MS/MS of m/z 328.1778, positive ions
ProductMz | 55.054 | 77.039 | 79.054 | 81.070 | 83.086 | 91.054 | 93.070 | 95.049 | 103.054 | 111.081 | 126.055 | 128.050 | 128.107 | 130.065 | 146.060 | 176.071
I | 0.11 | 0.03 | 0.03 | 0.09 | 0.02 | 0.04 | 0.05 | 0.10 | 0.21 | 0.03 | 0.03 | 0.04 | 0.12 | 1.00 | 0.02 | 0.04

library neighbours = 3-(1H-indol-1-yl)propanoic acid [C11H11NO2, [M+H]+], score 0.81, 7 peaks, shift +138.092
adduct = [M+H]+
neutral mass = 327.1695
formula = C17H21N5O2
groups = urea, benzene ring, pyrrolidine
smiles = O=C(NCc1cn(-c2ccccc2)nn1)N1CCC2(CCOC2)C1
instrument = Orbitrap ID-X
collision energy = 60% (normalized)
